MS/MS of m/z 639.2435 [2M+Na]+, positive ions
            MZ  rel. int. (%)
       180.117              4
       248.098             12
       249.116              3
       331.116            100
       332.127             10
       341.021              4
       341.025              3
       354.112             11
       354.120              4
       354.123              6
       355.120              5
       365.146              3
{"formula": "C17H16N4O2", "groups": "amide; benzene ring; pyridine", "smiles": "CNC(=O)Cc1noc(-c2cc(C3CC3)nc3ccccc23)n1", "instrument": "Bruker timsTOF Pro 2", "collision_energy": "40 eV", "ccs": "240.7"}
